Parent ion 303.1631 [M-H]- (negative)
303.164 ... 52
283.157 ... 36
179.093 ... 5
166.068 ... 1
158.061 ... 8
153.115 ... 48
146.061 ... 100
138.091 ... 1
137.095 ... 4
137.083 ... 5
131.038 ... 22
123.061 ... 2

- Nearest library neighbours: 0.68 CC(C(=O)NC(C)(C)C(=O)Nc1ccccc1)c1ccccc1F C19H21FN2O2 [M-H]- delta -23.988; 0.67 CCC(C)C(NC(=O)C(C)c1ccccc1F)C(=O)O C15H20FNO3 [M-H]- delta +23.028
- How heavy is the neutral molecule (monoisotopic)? 304.1699
- Formulas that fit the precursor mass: C16H21FN4O (+1.4 ppm), C15H25FO5 (+5.8 ppm), C16H24N4S (-5.9 ppm), C18H24O4 (+9.6 ppm), C13H25FN4OS (-9.6 ppm); 18 CHNOPSFCl formulas within 10 ppm
- what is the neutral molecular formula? C16H21FN4O
- The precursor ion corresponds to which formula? C16H20FN4O-
- In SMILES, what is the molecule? CC(C(=O)NCc1n[nH]c(C(C)(C)C)n1)c1ccccc1F
- Instrument: Bruker timsTOF Pro 2
- Collision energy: stepped 20/40/60 eV
- CCS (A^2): 181.4
